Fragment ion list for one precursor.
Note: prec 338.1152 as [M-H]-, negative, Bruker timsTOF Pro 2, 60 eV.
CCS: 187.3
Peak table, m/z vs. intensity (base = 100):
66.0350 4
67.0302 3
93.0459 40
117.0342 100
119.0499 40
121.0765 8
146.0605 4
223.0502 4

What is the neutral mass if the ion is [M-H]-? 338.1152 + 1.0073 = 339.1225 Da.
60 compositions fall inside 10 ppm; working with C18H17N3O4 (+1.7 ppm; RDBE 12).
Reading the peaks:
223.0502 C13H7N2O2-, loss of C5H9NO2
146.0605 C9H8NO-, loss of C9H8N2O3
121.0765 C7H9N2-, loss of C11H7NO4
119.0499 C8H7O-, loss of C10H9N3O3
117.0342 C8H5O-, loss of C10H11N3O3
93.0459 C5H5N2-, loss of C13H11NO4
Which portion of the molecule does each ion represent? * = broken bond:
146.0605 *NCc1c(*)oc2ccccc12
121.0765 *c1cnn(C2CCC2)c1
119.0499 *c1oc2ccccc2c1*
117.0342 *c1oc2ccccc2c1*
Best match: O=C(NCc1c(C(=O)O)oc2ccccc12)c1cnn(C2CCC2)c1 [C18H17N3O4]
